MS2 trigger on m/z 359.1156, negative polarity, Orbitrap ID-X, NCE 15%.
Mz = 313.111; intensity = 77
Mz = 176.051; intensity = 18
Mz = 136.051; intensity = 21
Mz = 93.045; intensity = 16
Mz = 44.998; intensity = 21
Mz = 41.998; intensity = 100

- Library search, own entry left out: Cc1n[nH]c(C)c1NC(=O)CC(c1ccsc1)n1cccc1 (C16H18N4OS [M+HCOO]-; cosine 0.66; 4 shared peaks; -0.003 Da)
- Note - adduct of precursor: [M+HCOO]-
- what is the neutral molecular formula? C16H15FN4O2
- Which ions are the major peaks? 313.111 C16H14FN4O2-, 176.051 C10H7FNO-, 136.051 C6H6N3O-, 93.045 C5H5N2-, 41.998 CNO-
- Motif-indicating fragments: 41.998 = cyanate
- Identify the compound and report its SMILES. O=C(Nc1ccccn1)NC1CC(=O)N(c2ccc(F)cc2)C1
